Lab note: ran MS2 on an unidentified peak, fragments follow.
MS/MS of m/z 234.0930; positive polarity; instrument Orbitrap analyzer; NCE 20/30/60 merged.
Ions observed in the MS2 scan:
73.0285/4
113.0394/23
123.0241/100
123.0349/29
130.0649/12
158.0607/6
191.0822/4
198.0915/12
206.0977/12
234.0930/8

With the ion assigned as [M+H-H2O]+, the free molecule has mass 234.0930 + 17.0033 = 251.0963.
7 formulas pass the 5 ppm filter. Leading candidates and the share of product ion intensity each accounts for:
C6H14FN7OS -0.7 ppm, 20%
C13H14FNO3 +2.1 ppm, 84%
C10H15F2NO4 -2.5 ppm, 22%
C13H14FNO3 (+2.1 ppm, RDBE 7) gives the best fit to the product ions.
Subformula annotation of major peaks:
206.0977 C12H13FNO+, loss of carbon monoxide (CO)
198.0915 C13H12NO+, loss of FHO
130.0649 C9H8N+, loss of C4H5FO2
123.0241 C7H4FO+, loss of C6H9NO
73.0285 C3H5O2+, loss of C10H8FN
So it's O=C(O)C1CCCN(C(=O)c2ccc(F)cc2)C1, which fits C13H14FNO3.
